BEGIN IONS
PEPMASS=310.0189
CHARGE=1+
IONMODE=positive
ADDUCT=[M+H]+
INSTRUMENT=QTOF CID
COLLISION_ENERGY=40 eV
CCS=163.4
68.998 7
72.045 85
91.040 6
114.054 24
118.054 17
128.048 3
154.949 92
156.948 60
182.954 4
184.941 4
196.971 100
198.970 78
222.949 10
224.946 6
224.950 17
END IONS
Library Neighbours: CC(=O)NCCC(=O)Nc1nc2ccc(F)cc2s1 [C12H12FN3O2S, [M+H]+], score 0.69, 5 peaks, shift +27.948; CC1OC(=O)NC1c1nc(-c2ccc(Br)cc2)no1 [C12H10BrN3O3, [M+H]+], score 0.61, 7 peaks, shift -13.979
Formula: C12H12BrN3O2
Fragments: 222.949 C8H4BrN2O+; 196.971 C7H6BrN2+; 154.949 C6H4Br+; 118.054 C7H6N2+; 72.045 C3H6NO+
Smiles: CCNC(=O)Cc1nc(-c2cccc(Br)c2)no1
